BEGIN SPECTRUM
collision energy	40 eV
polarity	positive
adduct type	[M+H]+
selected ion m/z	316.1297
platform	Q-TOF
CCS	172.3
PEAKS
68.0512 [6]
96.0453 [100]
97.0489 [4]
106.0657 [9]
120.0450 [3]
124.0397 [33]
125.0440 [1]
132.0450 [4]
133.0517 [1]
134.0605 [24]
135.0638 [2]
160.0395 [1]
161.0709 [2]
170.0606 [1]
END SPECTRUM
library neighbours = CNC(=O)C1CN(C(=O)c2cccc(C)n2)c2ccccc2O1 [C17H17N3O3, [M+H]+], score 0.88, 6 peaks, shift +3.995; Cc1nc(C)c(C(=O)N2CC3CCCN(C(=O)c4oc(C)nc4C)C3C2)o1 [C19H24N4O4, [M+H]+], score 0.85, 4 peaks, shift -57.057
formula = C16H17N3O4
groups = amide, benzene ring
smiles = CNC(=O)C1CN(C(=O)c2oc(C)nc2C)c2ccccc2O1
